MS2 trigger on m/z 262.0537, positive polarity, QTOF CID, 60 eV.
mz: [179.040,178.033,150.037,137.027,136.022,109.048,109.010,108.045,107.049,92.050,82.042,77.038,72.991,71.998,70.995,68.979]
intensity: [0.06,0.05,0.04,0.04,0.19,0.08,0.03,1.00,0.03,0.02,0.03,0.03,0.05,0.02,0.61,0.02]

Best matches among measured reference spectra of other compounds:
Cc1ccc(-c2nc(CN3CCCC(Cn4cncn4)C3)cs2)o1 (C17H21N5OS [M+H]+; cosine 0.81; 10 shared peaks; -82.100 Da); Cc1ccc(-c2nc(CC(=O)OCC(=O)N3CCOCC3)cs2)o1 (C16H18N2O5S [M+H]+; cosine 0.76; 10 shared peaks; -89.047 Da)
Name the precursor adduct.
[M+H]+
Candidate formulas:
C5H13ClFN5O2S (+0.7 ppm), C13H11NO3S (+1.8 ppm), C8H18Cl2NO2P (+4.6 ppm), C8H12ClN5OS (+5.0 ppm); 29 CHNOPSFCl formulas within 10 ppm
Neutral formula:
C13H11NO3S
Which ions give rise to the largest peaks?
179.040 C9H9NOS+, 178.033 C9H8NOS+, 150.037 C8H8NS+, 136.022 C7H6NS+, 82.042 C5H6O+
Neutral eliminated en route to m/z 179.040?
C4H3O2
What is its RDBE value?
9
Output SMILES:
C#CCOC(=O)Cc1csc(-c2ccc(C)o2)n1
